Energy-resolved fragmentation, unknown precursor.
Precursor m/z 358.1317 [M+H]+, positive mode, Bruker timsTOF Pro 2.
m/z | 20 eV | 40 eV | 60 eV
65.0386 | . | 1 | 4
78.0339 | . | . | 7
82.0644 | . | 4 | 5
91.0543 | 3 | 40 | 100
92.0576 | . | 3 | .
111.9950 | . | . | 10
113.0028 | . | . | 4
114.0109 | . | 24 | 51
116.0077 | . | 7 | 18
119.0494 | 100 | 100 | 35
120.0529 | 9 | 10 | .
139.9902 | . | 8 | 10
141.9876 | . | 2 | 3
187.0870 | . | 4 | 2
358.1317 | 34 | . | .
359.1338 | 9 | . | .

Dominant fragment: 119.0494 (C8H7O+) at low energy, 91.0543 (C7H7+) at high energy.
- Can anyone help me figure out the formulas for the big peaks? 119.0494 C8H7O+, 114.0109 C5H5ClN+, 91.0543 C7H7+
- Which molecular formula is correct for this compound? C19H20ClN3O2
- Can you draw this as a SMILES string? Cc1ccccc1C(=O)NC1CCN(C(=O)c2ccncc2Cl)CC1
- Can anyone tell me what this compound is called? N-[1-(3-chloropyridine-4-carbonyl)piperidin-4-yl]-2-methylbenzamide
